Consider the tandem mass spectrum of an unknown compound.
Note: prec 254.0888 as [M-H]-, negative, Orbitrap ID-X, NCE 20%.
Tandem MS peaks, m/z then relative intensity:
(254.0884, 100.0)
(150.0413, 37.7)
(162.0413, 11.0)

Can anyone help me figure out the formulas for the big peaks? 162.0413 C6H4N5O-; 150.0413 C5H4N5O-. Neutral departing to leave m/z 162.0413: C3H8O3. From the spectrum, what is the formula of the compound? C9H13N5O4. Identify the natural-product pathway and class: Alkaloids; Pseudoalkaloids; pteridine alkaloids. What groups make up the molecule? alcohol, imidazole, pyrimidine. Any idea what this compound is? Ganciclovir. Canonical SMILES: Nc1nc(=O)c2ncn(COC(CO)CO)c2[nH]1. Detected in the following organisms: Homo sapiens, Acremonium persicinum.
